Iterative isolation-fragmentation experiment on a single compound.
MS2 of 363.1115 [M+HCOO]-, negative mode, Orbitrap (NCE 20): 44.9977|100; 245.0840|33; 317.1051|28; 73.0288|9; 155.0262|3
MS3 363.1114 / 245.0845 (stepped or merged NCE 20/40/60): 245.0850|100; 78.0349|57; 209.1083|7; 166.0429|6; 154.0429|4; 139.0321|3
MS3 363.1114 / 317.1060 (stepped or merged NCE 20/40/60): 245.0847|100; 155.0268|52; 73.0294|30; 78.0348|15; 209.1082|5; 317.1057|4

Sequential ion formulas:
C18H20ClN2O4-, minus C4H6O4 gives C14H14ClN2-
C18H20ClN2O4-, minus CH2O2 gives C17H18ClN2O2-
Molecular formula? C17H19ClN2O2
Resolved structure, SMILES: O=C(NCc1cccnc1)C(C)Oc1cc(C)c(Cl)c(C)c1
